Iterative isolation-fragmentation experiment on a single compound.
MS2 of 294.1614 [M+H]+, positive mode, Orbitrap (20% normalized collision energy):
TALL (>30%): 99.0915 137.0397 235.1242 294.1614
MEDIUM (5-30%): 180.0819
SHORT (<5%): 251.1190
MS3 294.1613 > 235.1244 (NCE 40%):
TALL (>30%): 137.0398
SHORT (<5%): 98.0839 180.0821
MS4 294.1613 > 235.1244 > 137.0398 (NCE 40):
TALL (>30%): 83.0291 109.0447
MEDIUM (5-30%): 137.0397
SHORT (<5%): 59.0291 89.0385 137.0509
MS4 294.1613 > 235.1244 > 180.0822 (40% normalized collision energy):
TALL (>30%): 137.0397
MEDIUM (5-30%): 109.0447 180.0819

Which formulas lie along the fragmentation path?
C15H21FN3O2+ -(C2H5NO)-> C13H16FN2O+ -(C5H10N2)-> C8H6FO+
C15H21FN3O2+ -(C2H5NO)-> C13H16FN2O+ -(C3H5N)-> C10H11FNO+
Formula	C15H20FN3O2
Smiles	CNC(=O)CN1CCN(C(=O)c2cc(C)ccc2F)CC1
